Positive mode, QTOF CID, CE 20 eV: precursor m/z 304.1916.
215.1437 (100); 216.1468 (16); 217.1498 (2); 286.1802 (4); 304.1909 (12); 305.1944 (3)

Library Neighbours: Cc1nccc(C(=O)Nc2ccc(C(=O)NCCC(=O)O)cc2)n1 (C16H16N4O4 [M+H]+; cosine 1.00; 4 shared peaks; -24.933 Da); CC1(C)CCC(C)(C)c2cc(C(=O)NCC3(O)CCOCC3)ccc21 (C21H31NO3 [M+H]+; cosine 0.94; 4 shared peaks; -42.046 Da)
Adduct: [M+H]+
Neutral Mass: 303.1834
Formula: C18H25NO3
Precursor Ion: C18H26NO3+
Rdbe: 7
Smiles: C1CC(C)(C)c2ccc(C(=O)NCCC(=O)O)cc2C1(C)C
